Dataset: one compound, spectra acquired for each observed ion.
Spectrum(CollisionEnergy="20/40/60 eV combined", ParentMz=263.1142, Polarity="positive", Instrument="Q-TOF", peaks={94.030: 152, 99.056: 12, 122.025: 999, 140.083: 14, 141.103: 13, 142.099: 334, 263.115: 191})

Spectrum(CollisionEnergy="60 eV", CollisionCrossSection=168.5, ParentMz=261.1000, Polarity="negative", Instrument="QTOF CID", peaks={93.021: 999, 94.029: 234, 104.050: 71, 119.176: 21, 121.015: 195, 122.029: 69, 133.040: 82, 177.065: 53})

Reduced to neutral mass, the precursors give 262.1069 from 263.1142 as [M+H]+, 262.1073 from 261.1000 as [M-H]-.
Molecular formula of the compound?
C12H14N4O3
Fragment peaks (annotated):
from the [M+H]+ precursor, 142.099 C6H12N3O+, 122.025 C6H4NO2+, 94.030 C5H4NO+
Output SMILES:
O=C(c1ccc(=O)[nH]c1)N1CCN2C(=O)NCC2C1
